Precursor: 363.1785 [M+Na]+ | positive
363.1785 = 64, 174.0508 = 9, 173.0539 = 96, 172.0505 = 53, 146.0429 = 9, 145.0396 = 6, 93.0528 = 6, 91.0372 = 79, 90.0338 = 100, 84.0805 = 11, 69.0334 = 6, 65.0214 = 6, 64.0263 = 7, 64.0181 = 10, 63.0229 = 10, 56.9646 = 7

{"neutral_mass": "340.1899", "formula": "C19H24N4O2", "rdbe": "10", "smiles": "O=C(NC1CCOC2(CCCCC2)C1)c1cccnc1-n1cccn1", "instrument": "Orbitrap ID-X, MSn scans merged into one pseudo-MS2", "collision_energy": "NCE 20/30/40/60 merged"}
